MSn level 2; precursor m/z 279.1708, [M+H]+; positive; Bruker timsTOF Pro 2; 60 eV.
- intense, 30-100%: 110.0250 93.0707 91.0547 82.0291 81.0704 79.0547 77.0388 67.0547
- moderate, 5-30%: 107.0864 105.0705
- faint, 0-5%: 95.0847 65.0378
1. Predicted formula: C15H22N2O3
2. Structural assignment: O=C(Cc1ccon1)NC1CCOC2(CCCCC2)C1
3. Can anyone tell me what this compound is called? N-{1-oxaspiro[5.5]undecan-4-yl}-2-(1,2-oxazol-3-yl)acetamide
